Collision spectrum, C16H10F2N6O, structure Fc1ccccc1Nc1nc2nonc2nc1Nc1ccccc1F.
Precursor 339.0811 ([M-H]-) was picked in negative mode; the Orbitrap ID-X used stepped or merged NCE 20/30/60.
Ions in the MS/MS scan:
strong (>30%): 158.0358 339.0796 [C16H9F2N6O-] 66.0094
medium (5-30%): 319.0738 [C16H8FN6O-] 299.0680 [C16H7N6O-] 135.0363 142.0410 289.0766 41.9982 187.0419
weak (<5%): 274.0733 257.0707 267.0685 110.0410 [C6H5FN-] 276.0686 247.0616 296.0757 141.0328
